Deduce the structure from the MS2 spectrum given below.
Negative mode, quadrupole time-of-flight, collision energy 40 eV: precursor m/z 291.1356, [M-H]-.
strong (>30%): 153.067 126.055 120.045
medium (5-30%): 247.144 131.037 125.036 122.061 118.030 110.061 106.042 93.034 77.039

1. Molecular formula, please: C15H20N2O4
2. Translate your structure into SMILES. COc1ccccc1CNC(=O)CN1CCCC1C(=O)O
